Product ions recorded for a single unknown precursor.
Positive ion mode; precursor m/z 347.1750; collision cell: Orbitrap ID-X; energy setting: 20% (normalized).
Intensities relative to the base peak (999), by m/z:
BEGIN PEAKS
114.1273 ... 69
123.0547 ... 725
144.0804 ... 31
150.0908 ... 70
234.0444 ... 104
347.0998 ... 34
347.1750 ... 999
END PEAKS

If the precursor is [M+H]+, then M = 347.1750 - 1.0073 = 346.1677 Da.
For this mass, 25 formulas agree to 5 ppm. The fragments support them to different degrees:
C12H20F2N8O2 0.0 ppm, 90%
C22H22N2O2 -1.2 ppm, 90%
C17H22F4N2O +2.6 ppm, 90%
Tie-break: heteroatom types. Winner C22H22N2O2 (-1.2 ppm, RDBE 13); runner-up C12H20F2N8O2 needs more element kinds.
Breaking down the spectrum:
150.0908 C9H12NO+, loss of C13H11NO
144.0804 C10H10N+, loss of C12H13NO2
123.0547 C6H7N2O+, loss of C16H16O
Substructures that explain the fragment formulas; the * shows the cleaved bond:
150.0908 *NC(*)c1ccc(OCC)cc1
123.0547 *NC(=O)c1ccncc1
Thus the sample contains N-[1-(4-ethoxyphenyl)-2-phenylethyl]isonicotinamide (C22H22N2O2), drawn as CCOc1ccc(C(Cc2ccccc2)NC(=O)c2ccncc2)cc1.
